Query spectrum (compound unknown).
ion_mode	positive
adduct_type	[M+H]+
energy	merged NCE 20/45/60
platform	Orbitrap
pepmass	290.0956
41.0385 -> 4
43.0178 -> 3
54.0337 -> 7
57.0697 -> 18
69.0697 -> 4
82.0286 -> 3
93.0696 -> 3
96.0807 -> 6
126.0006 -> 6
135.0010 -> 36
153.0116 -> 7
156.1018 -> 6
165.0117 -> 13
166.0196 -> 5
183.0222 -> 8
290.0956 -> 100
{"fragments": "166.0196 C7H6N2OS+, 165.0117 C7H5N2OS+, 153.0116 C6H5N2OS+, 135.0010 C6H3N2S+, 96.0807 C6H10N+, 57.0697 C4H9+, 54.0337 C3H4N+, 41.0385 C3H5+", "formula": "C14H15N3O2S", "rdbe": "9", "groups": "thiophene, pyrimidine", "smiles": "CC(C)(C)c1cc(Cn2cnc3sccc3c2=O)no1"}
